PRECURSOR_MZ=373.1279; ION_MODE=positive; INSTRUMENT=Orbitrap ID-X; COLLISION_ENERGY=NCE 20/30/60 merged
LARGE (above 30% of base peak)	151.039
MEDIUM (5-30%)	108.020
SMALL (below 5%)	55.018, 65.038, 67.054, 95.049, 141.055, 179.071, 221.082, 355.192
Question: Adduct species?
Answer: [M+H]+
Question: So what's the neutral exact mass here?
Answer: 372.1209
Question: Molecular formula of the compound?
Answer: C20H20O7
Question: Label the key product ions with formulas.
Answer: 151.039 C8H7O3+, 108.020 C6H4O2+, 95.049 C6H7O+, 67.054 C5H7+, 65.038 C5H5+
Question: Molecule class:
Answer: Lignans, neolignans and related compounds > Dibenzylbutane lignans
Question: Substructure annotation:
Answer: ketone; phenol; methoxy; benzene ring; epoxide
Question: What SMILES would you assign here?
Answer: COc1cc(C(=O)C2(C)OC2(C)C(=O)c2ccc(O)c(OC)c2)ccc1O
Question: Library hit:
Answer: [3-(4-hydroxy-3-methoxybenzoyl)-2,3-dimethyloxiran-2-yl]-(4-hydroxy-3-methoxyphenyl)methanone
